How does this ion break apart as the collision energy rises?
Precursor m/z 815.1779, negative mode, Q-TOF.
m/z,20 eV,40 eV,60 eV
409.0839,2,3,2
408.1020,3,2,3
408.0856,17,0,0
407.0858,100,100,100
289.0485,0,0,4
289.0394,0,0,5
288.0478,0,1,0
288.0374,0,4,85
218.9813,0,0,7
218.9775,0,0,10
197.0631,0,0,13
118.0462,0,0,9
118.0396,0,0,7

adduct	[2M-H]-
formula	C17H20N4O4S2
smiles	c1ccn2c(C(CCC)NS(=O)(=O)c3cccc(S(C)(=O)=O)c3)nnc2c1
name	3-methanesulfonyl-N-(1-{[1,2,4]triazolo[4,3-a]pyridin-3-yl}butyl)benzene-1-sulfonamide
